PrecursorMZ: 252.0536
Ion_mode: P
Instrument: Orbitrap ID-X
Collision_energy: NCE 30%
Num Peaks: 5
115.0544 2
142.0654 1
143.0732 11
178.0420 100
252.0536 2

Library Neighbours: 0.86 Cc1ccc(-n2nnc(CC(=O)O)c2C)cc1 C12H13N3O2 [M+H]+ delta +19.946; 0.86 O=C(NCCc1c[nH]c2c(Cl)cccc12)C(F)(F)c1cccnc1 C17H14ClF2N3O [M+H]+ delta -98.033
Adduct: [M+H]+
Neutral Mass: 251.0462
Candidate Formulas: C8H13NO6S (-0.1 ppm), C11H10ClN3O2 (+0.7 ppm), C8H11ClFN3O3 (-3.9 ppm); 11 CHNOPSFCl formulas within 5 ppm
Formula: C11H10ClN3O2
Rdbe: 8
Name: 2-[1-(3-chlorophenyl)-5-methyl-1H-1,2,3-triazol-4-yl]acetic acid
Smiles: n1nn(-c2cccc(Cl)c2)c(C)c1CC(=O)O
